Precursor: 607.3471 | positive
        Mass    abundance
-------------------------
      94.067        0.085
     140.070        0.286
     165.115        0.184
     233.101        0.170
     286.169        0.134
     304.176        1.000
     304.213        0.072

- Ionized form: [2M+H]+
- Neutral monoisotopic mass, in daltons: 303.1695
- Elemental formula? C15H21N5O2
- Assign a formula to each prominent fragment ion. 304.176 C15H22N5O2+, 165.115 C8H13N4+, 140.070 C7H10NO2+, 94.067 C6H8N+
- Structural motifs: amide; lactam; pyrrolidine; pyrimidine
- Putative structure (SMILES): CN1CCC(C(=O)Nc2cncnc2N2CCCC2)CC1=O
- Instrument: Bruker timsTOF Pro 2
- Which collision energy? 60 eV
- CCS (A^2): 263.5
